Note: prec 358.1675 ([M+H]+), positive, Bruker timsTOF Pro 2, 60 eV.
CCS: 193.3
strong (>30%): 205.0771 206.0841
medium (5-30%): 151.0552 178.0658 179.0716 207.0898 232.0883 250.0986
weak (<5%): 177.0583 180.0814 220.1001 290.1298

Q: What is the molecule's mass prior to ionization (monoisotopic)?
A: 357.1590
Q: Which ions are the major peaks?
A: 250.0986 C15H12N3O+, 206.0841 C14H10N2+, 205.0771 C14H9N2+
Q: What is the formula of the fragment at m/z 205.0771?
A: C14H9N2+
Q: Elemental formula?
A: C21H19N5O
Q: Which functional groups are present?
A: amide, benzene ring, pyridine, pyrazole
Q: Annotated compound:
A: N-[1-(1H-pyrazol-1-yl)propan-2-yl]-2-(pyridin-4-yl)quinoline-4-carboxamide
Q: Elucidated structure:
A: c1cccc2c(C(=O)NC(C)Cn3cccn3)cc(-c3ccncc3)nc12
